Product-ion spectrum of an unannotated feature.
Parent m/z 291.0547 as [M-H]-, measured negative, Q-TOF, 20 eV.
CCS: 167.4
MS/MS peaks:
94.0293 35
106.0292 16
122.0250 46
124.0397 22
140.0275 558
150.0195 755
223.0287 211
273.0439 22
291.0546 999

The [M-H]- assignment implies a neutral mass of 291.0547 + 1.0073 = 292.0620 Da.
Elemental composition C14H13ClN2O3 (+1.7 ppm, RDBE 9), picked from 62 formulas within 10 ppm.
Fragment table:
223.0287 C10H8ClN2O2-, loss of C4H4O
150.0195 C7H4NO3-, loss of C7H8ClN
140.0275 C7H7ClN-, loss of C7H5NO3
122.0250 C6H4NO2-, loss of C8H8ClNO
94.0293 C5H4NO-, loss of C9H8ClNO2
Assign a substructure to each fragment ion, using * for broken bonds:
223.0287 *C(=O)NCC(=O)Nc1ccc(Cl)cc1C
150.0195 *C(=O)CNC(=O)c1ccoc1
140.0275 *Nc1ccc(Cl)cc1C
122.0250 *CNC(=O)c1ccoc1
Confirmed: c1(C)cc(Cl)ccc1NC(=O)CNC(=O)c1ccoc1 (C14H13ClN2O3).
